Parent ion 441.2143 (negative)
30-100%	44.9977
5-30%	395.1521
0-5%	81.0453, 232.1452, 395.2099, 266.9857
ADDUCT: [M+HCOO]-
FORMULA: C22H28N4O3
GROUPS: methoxy, urea, benzene ring, piperazine
SMILES: COc1cccc(CNC(=O)N2CCN(C(=O)N(C)Cc3ccccc3)CC2)c1
INSTRUMENT: Orbitrap ID-X
COLLISION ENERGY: NCE 15/20/60 merged
